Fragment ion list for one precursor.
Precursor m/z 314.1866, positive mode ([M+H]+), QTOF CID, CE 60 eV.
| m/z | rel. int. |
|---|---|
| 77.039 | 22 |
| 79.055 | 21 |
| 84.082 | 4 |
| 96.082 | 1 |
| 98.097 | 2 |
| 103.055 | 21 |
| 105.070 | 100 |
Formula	C18H23N3O2
Smiles	C(Cc1ccccc1)OCC(=O)N1CCCC(n2ccnc2)C1
